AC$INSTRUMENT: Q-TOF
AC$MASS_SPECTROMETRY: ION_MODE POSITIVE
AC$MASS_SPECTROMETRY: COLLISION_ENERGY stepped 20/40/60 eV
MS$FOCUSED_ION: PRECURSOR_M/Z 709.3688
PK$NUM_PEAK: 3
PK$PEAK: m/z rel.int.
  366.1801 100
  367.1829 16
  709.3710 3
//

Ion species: [2M+Na]+
Elemental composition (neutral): C19H25N3O3
